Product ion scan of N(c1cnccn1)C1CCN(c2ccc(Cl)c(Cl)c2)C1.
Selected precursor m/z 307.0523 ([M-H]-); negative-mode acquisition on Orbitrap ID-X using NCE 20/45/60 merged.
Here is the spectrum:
M/Z, height, Ion
67.030, 0.03, 
93.045, 0.08, C5H5N2-
94.041, 0.52, C4H4N3-
107.061, 0.03, C6H7N2-
132.056, 0.11, C7H6N3-
134.072, 0.15, C7H8N3-
159.972, 0.12, C6H4Cl2N-
173.988, 0.03, C7H6Cl2N-
183.972, 0.07, C8H4Cl2N-
305.036, 0.03, 
307.052, 1.00, C14H13Cl2N4-
